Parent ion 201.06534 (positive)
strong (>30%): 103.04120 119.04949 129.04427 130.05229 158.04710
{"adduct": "[M+H-H2O]+", "formula": "C11H10N2O3", "fragments": "158.04710 C9H6N2O+; 130.05229 C8H6N2+; 129.04427 C8H5N2+", "smiles": "Cn1nc(CC(=O)O)c2ccccc2c1=O", "instrument": "Orbitrap ID-X", "collision_energy": "NCE 60%"}
